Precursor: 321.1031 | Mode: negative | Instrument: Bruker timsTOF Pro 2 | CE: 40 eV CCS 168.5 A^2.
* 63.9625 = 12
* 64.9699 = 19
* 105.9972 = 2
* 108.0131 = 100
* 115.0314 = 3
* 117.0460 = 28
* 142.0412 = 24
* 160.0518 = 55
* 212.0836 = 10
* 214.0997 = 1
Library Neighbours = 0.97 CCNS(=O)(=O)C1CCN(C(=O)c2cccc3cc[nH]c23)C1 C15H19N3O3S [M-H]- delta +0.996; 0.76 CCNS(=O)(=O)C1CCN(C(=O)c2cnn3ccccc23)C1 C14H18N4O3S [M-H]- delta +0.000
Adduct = [M-H]-
Neutral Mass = 322.1100
Formula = C14H18N4O3S
Precursor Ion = C14H17N4O3S-
Fragments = 160.0518 C8H6N3O-; 142.0412 C8H4N3-; 117.0460 C7H5N2-; 108.0131 C2H6NO2S-; 64.9699 HO2S-
Smiles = CCNS(=O)(=O)C1CCN(C(=O)c2cccc3cn[nH]c23)C1
